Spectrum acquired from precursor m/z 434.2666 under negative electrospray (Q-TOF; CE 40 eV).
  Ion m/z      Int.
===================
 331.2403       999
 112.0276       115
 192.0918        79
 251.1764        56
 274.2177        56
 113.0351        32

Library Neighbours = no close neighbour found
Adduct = [M+HCOO]-
Neutral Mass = 389.2678
Formula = C22H35N3O3
Fragments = 331.2403 C20H31N2O2-, 251.1764 C14H23N2O2-, 192.0918 C10H12N2O2-, 113.0351 C4H5N2O2-, 112.0276 C4H4N2O2-
Smiles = CNC(=O)CN(CC1CCC(C(C)C)CC1)C(=O)c1cc(CC)c(=O)n(C)c1
